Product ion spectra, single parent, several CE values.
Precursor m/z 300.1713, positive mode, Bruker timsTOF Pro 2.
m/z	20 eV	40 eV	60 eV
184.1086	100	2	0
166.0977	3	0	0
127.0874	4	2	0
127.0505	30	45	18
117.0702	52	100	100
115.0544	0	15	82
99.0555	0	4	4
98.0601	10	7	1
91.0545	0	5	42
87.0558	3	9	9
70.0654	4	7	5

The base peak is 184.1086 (C8H14N3O2+) when the collision energy is low and 117.0702 (C9H9+) when it is high.
Ion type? [M+H]+. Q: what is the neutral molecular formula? C17H21N3O2. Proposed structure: O=C(CN(C1CC1)C1CCc2ccccc21)N1CCNC1=O.
